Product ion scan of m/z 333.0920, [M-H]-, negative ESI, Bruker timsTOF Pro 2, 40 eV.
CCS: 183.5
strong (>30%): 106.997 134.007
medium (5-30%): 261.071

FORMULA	C16H18N2O4S
FRAGMENTS	261.071 C13H13N2O2S-, 134.007 C7H4NS-
SMILES	O=C(O)CCN(C(=O)c1cccc2scnc12)C1CCOCC1
